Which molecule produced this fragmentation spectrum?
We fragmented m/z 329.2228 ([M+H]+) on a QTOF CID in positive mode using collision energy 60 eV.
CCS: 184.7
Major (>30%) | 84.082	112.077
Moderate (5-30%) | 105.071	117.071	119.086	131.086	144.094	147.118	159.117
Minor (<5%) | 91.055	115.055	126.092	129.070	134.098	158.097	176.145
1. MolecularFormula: C20H28N2O2
2. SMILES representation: CC(=O)N1CCCC(C(=O)N2CCc3c(cccc3C(C)C)C2)C1
3. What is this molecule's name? 1-{3-[5-(propan-2-yl)-1,2,3,4-tetrahydroisoquinoline-2-carbonyl]piperidin-1-yl}ethan-1-one
